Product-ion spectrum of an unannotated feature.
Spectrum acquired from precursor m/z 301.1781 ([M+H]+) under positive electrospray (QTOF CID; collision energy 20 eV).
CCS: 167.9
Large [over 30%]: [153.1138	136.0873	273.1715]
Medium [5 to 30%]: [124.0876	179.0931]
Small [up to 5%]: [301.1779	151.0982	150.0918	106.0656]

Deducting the [M+H]+ adduct from the precursor gives 301.1781 - 1.0073 = 300.1708 Da.
Taking C15H20N6O from the 22 candidates at 10 ppm (+3.2 ppm error, RDBE 9).
What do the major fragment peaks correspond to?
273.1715 C15H21N4O+, loss of nitrogen (N2)
179.0931 C8H11N4O+, loss of C7H10N2
153.1138 C7H13N4+, loss of C8H8N2O
136.0873 C7H10N3+, loss of C8H11N3O
124.0876 C6H10N3+, loss of C9H11N3O
Fragment-to-structure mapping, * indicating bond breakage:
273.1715 *C(*)(CCC#C)CCC(=O)NCc1nnc2n1CCCC2
179.0931 *C(=O)NCc1nnc2n1CCCC2
153.1138 *NCc1nnc2n1CCCC2
136.0873 *Cc1nnc2n1CCCC2
Annotation: C1CCCc2nnc(CNC(=O)CCC3(CCC#C)N=N3)n21, C15H20N6O
